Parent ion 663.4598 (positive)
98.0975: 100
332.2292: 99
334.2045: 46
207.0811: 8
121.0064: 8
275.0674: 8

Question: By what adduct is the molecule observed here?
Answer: [2M+H]+
Question: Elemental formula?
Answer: C19H29N3O2
Question: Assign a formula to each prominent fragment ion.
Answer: 98.0975 C6H12N+
Question: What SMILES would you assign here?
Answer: CCOc1ccccc1C(=O)N1CCN(CC2CCNCC2)CC1
Question: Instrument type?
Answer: Bruker timsTOF Pro 2
Question: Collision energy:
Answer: 20/40/60 eV combined
Question: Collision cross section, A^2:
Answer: 261.7
